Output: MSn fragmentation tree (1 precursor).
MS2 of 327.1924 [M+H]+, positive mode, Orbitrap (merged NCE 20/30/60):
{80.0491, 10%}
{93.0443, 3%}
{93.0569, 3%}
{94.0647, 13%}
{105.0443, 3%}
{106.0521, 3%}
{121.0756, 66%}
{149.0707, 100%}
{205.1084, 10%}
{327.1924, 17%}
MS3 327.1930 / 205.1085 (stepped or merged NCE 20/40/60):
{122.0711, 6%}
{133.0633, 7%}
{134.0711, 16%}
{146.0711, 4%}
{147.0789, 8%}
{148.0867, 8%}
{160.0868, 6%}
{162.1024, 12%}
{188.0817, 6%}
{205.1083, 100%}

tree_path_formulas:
C17H23N6O+, minus C7H10N2 gives C10H13N4O+
Formula	C17H22N6O
Smiles	Cn1ncc(C(=O)N2CCCC(c3ccnc(N)n3)C2)c1C1CC1
Name	4-[1-(5-cyclopropyl-1-methyl-1H-pyrazole-4-carbonyl)piperidin-3-yl]pyrimidin-2-amine
